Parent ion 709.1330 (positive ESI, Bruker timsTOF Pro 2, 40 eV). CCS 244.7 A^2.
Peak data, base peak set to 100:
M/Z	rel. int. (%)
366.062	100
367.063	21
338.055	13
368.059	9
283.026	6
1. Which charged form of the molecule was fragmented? [2M+Na]+
2. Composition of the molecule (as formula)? C13H12F3N5OS
3. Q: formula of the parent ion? C26H24F6N10NaO2S2+
